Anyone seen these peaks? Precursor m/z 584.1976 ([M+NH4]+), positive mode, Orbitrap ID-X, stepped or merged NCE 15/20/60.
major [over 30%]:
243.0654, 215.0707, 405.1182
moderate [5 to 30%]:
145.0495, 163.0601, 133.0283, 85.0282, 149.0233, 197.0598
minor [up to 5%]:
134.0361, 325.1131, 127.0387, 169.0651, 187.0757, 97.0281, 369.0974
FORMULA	C26H30O14
SMILES	OC1C(O)C(CO)OC(Oc2cc(O)cc(-c3cc4ccc(OC5OC(CO)C(O)C(O)C5O)cc4o3)c2)C1O
NAME	Mulberroside F
REPORTED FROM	Morus alba
